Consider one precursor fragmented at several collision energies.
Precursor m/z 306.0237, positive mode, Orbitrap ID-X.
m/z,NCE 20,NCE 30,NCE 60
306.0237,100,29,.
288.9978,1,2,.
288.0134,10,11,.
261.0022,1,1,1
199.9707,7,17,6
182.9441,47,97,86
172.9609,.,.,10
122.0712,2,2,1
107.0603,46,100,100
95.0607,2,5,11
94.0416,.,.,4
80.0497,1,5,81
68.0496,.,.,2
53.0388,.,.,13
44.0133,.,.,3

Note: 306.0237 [C13H13BrN3O+] is the top peak at low CE, replaced by 107.0603 [C6H7N2+] once the energy is high.
1. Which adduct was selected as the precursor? [M+H]+
2. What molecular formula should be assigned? C13H12BrN3O
3. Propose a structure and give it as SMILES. O=C(c1ccc(Br)cc1)N1CCc2nc[nH]c2C1
